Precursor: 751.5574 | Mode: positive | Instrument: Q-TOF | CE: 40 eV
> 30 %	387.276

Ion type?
[2M+Na]+
Q: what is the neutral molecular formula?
C20H36N4O2
